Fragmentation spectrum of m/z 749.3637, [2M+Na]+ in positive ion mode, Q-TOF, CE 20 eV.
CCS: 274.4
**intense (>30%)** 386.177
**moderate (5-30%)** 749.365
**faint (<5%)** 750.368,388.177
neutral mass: 363.1868
formula: C20H29NO3S
fragments: 386.177 C20H29NNaO3S+
